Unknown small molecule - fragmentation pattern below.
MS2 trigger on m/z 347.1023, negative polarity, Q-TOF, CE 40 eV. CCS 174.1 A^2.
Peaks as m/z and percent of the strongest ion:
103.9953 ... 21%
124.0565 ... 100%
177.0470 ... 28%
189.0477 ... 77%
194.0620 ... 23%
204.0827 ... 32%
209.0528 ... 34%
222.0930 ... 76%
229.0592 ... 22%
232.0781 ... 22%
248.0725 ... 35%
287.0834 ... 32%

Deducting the [M-H]- adduct from the precursor gives 347.1023 + 1.0073 = 348.1096 Da.
Mass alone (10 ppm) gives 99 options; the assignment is C15H16F4N2O3, error -0.4 ppm, RDBE 7.
Can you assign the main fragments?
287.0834 C15H12FN2O3-, loss of F3H3
248.0725 C13H11FNO3-, loss of C2H4F3N
222.0930 C12H13FNO2-, loss of C3H2F3NO
209.0528 C10H7F2N2O-, loss of C5H8F2O2
204.0827 C12H11FNO-, loss of C3H4F3NO2
177.0470 C9H6FN2O-, loss of C6H9F3O2
124.0565 C7H7FN-, loss of C8H8F3NO3
Matched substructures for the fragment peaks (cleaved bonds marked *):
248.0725 *C(=O)c1cc(F)c(C)c(NC(=O)C2CCCO2)c1
222.0930 *c1cc(F)c(C)c(NC(=O)C2CCCO2)c1
177.0470 *CNC(=O)c1cc(F)c(C)c(N*)c1
124.0565 *Nc1cc(*)cc(F)c1C
Conclusion: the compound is C(NC(=O)c1cc(F)c(C)c(NC(=O)C2CCCO2)c1)C(F)(F)F, formula C15H16F4N2O3.
Record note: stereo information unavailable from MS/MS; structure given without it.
